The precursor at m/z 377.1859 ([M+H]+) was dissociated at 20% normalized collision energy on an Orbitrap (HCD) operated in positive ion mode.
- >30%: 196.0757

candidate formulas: C23H24N2O3 (-0.2 ppm), C21H26F2N2S (+0.4 ppm), C18H27F3N2OS (-2.6 ppm), C13H30FN2O7P (+3.1 ppm); 35 CHNOPSFCl formulas within 5 ppm
formula: C23H24N2O3
fragments: 196.0757 C13H10NO+
rdbe: 13
groups: imide, aniline nitrogen, benzene ring, furan
smiles: CC12CCC(C(=O)N(CNc3ccc4c(c3)oc3ccccc34)C1=O)C2(C)C
